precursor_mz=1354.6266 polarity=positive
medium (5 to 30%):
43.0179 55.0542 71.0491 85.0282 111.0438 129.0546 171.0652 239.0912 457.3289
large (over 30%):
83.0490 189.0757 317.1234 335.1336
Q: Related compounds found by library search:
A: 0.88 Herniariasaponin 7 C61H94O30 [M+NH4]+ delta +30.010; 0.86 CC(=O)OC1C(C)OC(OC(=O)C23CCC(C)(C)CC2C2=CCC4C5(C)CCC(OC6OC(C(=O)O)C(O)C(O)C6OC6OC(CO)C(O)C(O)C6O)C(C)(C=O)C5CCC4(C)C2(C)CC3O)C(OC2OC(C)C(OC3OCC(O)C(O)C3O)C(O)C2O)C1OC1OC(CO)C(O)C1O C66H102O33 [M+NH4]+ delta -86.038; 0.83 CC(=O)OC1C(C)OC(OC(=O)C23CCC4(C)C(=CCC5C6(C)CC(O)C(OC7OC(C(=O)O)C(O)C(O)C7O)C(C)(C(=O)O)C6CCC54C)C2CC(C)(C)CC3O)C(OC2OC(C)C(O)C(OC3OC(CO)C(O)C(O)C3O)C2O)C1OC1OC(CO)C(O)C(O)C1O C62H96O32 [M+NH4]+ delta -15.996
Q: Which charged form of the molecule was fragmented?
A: [M+NH4]+
Q: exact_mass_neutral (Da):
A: 1336.5936
Q: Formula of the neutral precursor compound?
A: C62H96O31
Q: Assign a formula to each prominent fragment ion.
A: 335.1336 C14H23O9+, 317.1234 C14H21O8+, 189.0757 C8H13O5+, 83.0490 C5H7O+, 43.0179 C2H3O+
Q: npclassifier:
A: Terpenoids > Triterpenoids > Oleanane triterpenoids
Q: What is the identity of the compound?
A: Herniariasaponin 3
Q: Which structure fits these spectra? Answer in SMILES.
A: CC(=O)OC1C(C)OC(OC(=O)C23CCC(C)(C)CC2C2=CCC4C5(C)CC(O)C(OC6OC(C(=O)O)C(O)C(O)C6O)C(C)(C(=O)O)C5CCC4(C)C2(C)CC3)C(OC2OC(C)C(O)C(OC3OC(CO)C(O)C(O)C3O)C2O)C1OC1OC(CO)C(O)C(O)C1O
Q: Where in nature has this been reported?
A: Herniaria glabra
Q: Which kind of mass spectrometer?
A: Orbitrap ID-X, MSn scans merged into one pseudo-MS2
Q: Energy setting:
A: merged NCE 15/20/40/60
